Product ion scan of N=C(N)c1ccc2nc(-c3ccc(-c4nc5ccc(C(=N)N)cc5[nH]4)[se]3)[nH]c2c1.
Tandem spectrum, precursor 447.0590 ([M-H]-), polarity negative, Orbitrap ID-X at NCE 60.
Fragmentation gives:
(430.031 19);(413.006 7);(367.141 55);(365.125 28);(350.115 100);(348.099 25);(333.088 29)
